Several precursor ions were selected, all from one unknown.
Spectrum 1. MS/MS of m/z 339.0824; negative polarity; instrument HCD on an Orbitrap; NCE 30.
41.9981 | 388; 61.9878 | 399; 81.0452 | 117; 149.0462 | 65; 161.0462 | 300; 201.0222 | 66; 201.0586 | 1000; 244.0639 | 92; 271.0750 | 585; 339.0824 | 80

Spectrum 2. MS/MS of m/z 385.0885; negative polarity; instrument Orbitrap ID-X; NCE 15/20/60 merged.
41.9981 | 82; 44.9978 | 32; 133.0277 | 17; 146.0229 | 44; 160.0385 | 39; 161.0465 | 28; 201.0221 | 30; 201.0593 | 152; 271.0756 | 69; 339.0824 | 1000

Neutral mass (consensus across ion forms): 340.0897 from 339.0824 as [M-H]-, 340.0903 from 385.0885 as [M+HCOO]-
Molecular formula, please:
C15H15ClF2N4O
Fragment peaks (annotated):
from the [M-H]- precursor, 271.0750 C14H12ClN4-; 161.0462 C7H5N4O-; 149.0462 C6H5N4O-; 81.0452 C4H5N2-; 41.9981 CNO-
Candidate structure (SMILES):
Cn1ncc(NC(=O)N2CC(c3ccc(Cl)cc3)C2)c1C(F)F
